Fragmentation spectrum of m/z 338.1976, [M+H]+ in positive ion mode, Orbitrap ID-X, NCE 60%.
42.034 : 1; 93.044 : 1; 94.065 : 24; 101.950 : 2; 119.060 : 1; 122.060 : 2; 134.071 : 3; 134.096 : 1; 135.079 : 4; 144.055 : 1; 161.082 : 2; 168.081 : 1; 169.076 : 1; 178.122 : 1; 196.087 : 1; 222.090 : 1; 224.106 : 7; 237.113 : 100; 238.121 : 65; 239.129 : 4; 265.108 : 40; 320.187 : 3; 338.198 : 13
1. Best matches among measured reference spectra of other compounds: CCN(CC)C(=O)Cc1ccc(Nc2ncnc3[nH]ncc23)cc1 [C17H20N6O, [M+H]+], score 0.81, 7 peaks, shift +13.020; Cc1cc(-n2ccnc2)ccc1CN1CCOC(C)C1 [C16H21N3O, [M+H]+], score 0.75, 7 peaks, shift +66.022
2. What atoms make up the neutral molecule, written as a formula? C19H23N5O
3. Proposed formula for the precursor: C19H24N5O+
4. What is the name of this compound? N-BUTYL-2-{5,7-DIMETHYL-2-PHENYL-[1,2,4]TRIAZOLO[1,5-A]PYRIMIDIN-6-YL}ACETAMIDE
5. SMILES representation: CCCCNC(=O)Cc1c(C)nc2nc(-c3ccccc3)nn2c1C
